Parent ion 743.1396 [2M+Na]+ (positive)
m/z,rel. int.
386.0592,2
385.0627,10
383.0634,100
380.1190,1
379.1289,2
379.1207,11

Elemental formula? C18H14F2N2O2S
Which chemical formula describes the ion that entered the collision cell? C36H28F4N4NaO4S2+
Which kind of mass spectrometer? Bruker timsTOF Pro 2
CE: 20 eV
Collision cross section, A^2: 254.0
